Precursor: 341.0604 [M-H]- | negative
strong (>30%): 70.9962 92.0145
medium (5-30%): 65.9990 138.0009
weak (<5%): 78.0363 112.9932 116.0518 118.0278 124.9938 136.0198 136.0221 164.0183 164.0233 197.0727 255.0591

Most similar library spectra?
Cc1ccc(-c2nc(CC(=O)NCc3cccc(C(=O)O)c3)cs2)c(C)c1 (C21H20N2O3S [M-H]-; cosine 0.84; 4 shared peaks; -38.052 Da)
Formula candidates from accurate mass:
C17H14N2O4S (+0.7 ppm), C12H15ClN6O2S (+3.2 ppm), C14H13ClF2N4O2 (-5.4 ppm), C17H17ClF2OS (+5.9 ppm), C15H17ClFN2O2P (-6.9 ppm); 111 CHNOPSFCl formulas within 10 ppm
What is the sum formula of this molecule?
C17H14N2O4S
Major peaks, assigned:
138.0009 C6H4NOS-, 124.9938 C5H3NOS-
Suggested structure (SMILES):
O=C(Cc1csc(-c2ccoc2)n1)NCc1cccc(C(=O)O)c1
Instrument:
Bruker timsTOF Pro 2
CE:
60 eV
Collision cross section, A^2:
177.9
